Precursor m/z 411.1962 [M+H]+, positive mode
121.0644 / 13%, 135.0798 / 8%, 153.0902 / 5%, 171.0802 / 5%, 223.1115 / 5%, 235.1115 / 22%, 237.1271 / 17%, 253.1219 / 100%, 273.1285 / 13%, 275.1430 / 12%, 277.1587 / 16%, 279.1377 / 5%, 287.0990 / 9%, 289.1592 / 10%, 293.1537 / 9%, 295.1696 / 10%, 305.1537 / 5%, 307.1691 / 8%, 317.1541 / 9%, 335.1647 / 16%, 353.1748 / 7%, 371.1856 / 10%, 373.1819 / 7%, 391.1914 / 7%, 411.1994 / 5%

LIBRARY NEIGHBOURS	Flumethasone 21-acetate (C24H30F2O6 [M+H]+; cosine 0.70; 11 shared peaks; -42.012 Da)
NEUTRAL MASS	410.1905
FORMULA	C22H28F2O5
FRAGMENTS	335.1647 C22H23O3+; 273.1285 C17H18FO2+; 253.1219 C17H17O2+
CLASS	Steroids and steroid derivatives / Hydroxysteroids
SMILES	CC1CC2C3CC(F)C4=CC(=O)C=CC4(C)C3(F)C(O)CC2(C)C1(O)C(=O)CO
INSTRUMENT	Orbitrap ID-X
COLLISION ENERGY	NCE 15
